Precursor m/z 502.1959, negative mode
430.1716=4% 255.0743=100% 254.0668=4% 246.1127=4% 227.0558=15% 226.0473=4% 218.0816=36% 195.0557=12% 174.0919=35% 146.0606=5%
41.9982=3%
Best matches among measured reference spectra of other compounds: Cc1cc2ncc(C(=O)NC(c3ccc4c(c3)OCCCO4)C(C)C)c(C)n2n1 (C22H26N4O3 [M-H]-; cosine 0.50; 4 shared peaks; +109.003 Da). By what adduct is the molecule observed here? [M-H]-. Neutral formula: C26H28F3N3O4. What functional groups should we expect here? carboxylic acid; amide; benzene ring; pyrazole; trifluoromethyl. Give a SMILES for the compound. CCCC(Oc1cc(C)c(-n2cc(C(F)(F)F)cn2)c(C)c1)c1ccc(C(=O)NCCC(=O)O)cc1. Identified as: glucagon receptor antagonists-4. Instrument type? Orbitrap ID-X. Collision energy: NCE 45%.
